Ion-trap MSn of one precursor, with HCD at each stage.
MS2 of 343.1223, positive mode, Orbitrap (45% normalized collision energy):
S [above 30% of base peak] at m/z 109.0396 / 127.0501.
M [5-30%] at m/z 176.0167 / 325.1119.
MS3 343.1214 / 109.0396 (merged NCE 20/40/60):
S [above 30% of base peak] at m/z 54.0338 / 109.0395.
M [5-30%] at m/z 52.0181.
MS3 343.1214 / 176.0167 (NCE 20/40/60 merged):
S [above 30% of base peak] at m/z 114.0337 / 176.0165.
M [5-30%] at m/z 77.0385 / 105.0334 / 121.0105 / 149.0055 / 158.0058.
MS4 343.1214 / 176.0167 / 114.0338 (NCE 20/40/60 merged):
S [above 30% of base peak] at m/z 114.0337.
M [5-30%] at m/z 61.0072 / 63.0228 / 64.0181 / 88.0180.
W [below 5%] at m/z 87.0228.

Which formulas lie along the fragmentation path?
C17H19N4O2S+, minus C12H14N2OS gives C5H5N2O+
C17H19N4O2S+, minus C8H13N3O gives C9H6NOS+, minus CH2OS gives C8H4N+
Adduct: [M+H]+
Formula: C17H18N4O2S
Smiles: CCCOc1ccc(-c2csc(NC(=O)c3ccn(C)n3)n2)cc1
